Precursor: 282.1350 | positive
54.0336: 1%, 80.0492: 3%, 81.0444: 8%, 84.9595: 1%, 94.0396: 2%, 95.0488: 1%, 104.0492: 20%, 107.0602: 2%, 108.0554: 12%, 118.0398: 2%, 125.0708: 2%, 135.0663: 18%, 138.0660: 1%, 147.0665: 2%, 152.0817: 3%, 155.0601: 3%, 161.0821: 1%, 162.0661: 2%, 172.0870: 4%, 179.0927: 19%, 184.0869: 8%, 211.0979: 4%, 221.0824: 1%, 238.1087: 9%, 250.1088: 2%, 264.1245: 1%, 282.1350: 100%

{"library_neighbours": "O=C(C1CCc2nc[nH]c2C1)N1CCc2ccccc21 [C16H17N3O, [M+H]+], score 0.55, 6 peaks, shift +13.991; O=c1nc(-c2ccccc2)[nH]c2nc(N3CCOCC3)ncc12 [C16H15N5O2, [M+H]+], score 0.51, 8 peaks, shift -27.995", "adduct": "[M+H]+", "formula": "C15H15N5O", "fragments": "238.1087 C13H12N5+, 108.0554 C5H6N3+, 81.0444 C4H5N2+", "smiles": "OCCn1cc(Nc2ccnc(-c3ccccc3)n2)cn1", "instrument": "Orbitrap ID-X", "collision_energy": "NCE 20/45/60 merged"}
